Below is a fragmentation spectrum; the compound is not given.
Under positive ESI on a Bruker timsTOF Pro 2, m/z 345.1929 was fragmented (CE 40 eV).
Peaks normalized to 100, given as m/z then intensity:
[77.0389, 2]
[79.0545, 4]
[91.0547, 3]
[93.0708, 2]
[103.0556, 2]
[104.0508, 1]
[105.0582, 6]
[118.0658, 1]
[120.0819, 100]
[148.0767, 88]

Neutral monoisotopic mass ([M+H]+): 345.1929 - 1.0073 = 344.1856 Da
Formula: C18H24N4O3, +2.3 ppm, RDBE 9 (one of 41 candidates at 10 ppm).
Reading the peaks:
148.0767 C9H10NO+, loss of C9H15N3O2
120.0819 C8H10N+, loss of C10H15N3O3
105.0582 C7H7N+, loss of C11H18N3O3
91.0547 C7H7+, loss of C11H18N4O3
79.0545 C6H7+, loss of C12H18N4O3
The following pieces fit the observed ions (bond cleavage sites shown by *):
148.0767 *C(=O)c1cccc(N(C)C)c1
120.0819 *c1cccc(N(C)C)c1
79.0545 *c1cccc(*)c1
These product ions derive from CC(C)c1nnc(C2CN(C(=O)c3cccc(N(C)C)c3)CCO2)o1, molecular formula C18H24N4O3.
